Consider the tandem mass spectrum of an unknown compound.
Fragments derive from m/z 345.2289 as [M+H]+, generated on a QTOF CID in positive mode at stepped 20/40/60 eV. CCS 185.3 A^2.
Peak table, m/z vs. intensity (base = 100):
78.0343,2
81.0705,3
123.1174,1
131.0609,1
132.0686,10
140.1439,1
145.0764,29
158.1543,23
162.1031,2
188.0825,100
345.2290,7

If [M+H]+ is correct, the neutral compound is 345.2289 - 1.0073 = 344.2216 Da.
Formula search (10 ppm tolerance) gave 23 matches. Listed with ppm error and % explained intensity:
C10H30FN8O2P +0.8 ppm, 78%
C19H28N4O2 +1.2 ppm, 100%
C17H27F3N4 +8.3 ppm, 83%
C15H24N10 +9.0 ppm, 100%
C19H28N4O2 or C15H24N10? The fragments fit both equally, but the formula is C19H28N4O2 (+1.2 ppm, RDBE 8).
Major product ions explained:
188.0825 C10H10N3O+, loss of C9H19NO
158.1543 C9H20NO+, loss of C10H9N3O
145.0764 C9H9N2+, loss of C10H20N2O2
132.0686 C8H8N2+, loss of C11H21N2O2
Proposed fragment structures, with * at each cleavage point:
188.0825 *C(=O)NCCc1cn2ccccc2n1
158.1543 *N1CCCC1(CO)CC(C)C
145.0764 *CCc1cn2ccccc2n1
132.0686 *Cc1cn2ccccc2n1
The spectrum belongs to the C19H28N4O2 compound CC(C)CC1(CO)CCCN1C(=O)NCCc1cn2ccccc2n1.
